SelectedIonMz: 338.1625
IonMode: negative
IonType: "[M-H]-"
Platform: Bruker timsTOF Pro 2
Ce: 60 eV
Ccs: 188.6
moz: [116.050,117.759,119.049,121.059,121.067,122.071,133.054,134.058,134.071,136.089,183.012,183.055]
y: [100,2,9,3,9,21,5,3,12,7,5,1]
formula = C18H21N5O2
precursor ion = C18H20N5O2-
smiles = Cc1n[nH]c(C2CCOC2CN(C)C(=O)c2ccc(C)c(C#N)c2)n1
name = 3-cyano-N,4-dimethyl-N-{[(2S,3S)-3-(3-methyl-1H-1,2,4-triazol-5-yl)oxolan-2-yl]methyl}benzamide
